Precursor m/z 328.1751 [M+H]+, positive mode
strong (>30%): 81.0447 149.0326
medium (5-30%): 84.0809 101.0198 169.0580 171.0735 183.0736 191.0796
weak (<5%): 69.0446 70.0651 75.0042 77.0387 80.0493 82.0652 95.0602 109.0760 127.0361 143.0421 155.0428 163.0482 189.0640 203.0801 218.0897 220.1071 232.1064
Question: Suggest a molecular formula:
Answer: C15H20F3N5
Question: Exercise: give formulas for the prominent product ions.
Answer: 191.0796 C8H10F3N2+; 183.0736 C9H9F2N2+; 171.0735 C8H9F2N2+; 169.0580 C8H7F2N2+; 149.0326 C5H4F3N2+; 109.0760 C6H9N2+; 84.0809 C5H10N+; 81.0447 C4H5N2+
Question: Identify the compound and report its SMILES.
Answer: FC(F)(F)c1cc(C2CCCN(CCCc3cn[nH]c3)C2)n[nH]1
Question: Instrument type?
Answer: Bruker timsTOF Pro 2
Question: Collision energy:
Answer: 60 eV
Question: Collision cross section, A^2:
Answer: 174.4
